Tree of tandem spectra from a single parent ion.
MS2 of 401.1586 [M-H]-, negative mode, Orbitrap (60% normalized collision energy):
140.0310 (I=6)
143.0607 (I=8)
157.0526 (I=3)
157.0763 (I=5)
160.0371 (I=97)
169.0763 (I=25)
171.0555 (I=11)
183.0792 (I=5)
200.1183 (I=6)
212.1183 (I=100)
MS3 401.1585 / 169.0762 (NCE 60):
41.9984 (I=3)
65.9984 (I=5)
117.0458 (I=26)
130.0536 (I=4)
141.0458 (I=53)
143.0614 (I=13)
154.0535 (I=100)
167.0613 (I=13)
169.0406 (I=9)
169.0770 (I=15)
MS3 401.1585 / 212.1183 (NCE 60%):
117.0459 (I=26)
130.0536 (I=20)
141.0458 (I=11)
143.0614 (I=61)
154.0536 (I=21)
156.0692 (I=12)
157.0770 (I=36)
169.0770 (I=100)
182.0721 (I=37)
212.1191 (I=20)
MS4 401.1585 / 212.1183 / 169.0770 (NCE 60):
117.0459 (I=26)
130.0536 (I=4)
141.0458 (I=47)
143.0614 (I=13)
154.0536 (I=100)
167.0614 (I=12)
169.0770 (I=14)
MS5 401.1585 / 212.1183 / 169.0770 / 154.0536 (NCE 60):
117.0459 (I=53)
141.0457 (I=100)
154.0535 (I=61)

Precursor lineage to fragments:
C21H20F3N4O-, minus C10H11F3N2O gives C11H9N2-
C21H20F3N4O-, minus C8H6F3NO gives C13H14N3-, minus C2H5N gives C11H9N2-, minus CH3 gives C10H6N2-
Formula	C21H21F3N4O
Smiles	O=C(CN1CCC(c2nc3ccccc3[nH]2)CC1)Nc1ccccc1C(F)(F)F
